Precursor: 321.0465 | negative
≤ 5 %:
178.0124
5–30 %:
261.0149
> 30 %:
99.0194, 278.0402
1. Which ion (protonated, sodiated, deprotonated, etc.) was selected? [M-H]-
2. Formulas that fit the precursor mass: C13H11FN4O3S (+0.6 ppm), C12H18O6S2 (-2.2 ppm), C7H14Cl2F2N6O2 (+4.5 ppm), C10H12ClF5N2O2 (+9.4 ppm), C10H15FN4O3S2 (-9.9 ppm); 97 CHNOPSFCl formulas within 10 ppm
3. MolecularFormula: C13H11FN4O3S
4. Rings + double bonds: 10
5. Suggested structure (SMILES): NC(=O)C(NC(=O)c1cnc(-c2ccccc2F)s1)C(N)=O
6. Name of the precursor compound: 2-{[2-(2-fluorophenyl)-1,3-thiazol-5-yl]formamido}propanediamide
7. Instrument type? Bruker timsTOF Pro 2
8. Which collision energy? 20 eV
9. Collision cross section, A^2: 184.1
